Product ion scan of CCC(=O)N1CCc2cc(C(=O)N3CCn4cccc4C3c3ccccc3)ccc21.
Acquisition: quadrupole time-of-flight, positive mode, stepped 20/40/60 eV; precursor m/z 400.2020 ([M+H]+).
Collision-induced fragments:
146.0607 100 C9H8NO+
202.0871 99 C12H12NO2+
118.0656 15 C8H8N+
400.2027 6 C25H26N3O2+
189.1031 4 C11H13N2O+
245.1291 4 C14H17N2O2+
Collision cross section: 203.1
